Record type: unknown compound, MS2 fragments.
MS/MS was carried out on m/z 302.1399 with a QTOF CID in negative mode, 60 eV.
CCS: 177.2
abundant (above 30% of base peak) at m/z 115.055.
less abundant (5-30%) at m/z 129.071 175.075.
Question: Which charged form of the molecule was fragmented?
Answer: [M-H]-
Question: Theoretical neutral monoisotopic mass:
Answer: 303.1471
Question: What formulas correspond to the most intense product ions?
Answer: 129.071 C10H9-; 115.055 C9H7-
Question: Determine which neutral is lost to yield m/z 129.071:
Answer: C7H11NO4
Question: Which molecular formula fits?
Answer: C17H21NO4
Question: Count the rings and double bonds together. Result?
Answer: 8
Question: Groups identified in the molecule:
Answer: carboxylic acid; amide; benzene ring; morpholine
Question: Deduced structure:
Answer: Cc1ccccc1C1CC1C(=O)N1CCOC(CC(=O)O)C1
